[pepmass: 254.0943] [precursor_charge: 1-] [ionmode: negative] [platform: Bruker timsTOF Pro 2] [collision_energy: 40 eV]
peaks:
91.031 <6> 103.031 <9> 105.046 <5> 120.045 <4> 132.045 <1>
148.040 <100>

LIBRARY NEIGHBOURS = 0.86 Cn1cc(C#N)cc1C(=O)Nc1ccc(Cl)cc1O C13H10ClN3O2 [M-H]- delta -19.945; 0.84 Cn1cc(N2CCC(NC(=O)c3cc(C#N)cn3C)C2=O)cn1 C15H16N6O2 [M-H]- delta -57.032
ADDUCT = [M-H]-
FORMULA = C14H13N3O2
FRAGMENTS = 148.040 C8H6NO2-, 120.045 C7H6NO-, 105.046 C6H5N2-, 103.031 C6H3N2-, 91.031 C5H3N2-
SMILES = Cc1cccc(O)c1NC(=O)c1cc(C#N)cn1C
NAME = 4-cyano-N-(2-hydroxy-6-methylphenyl)-1-methyl-1H-pyrrole-2-carboxamide
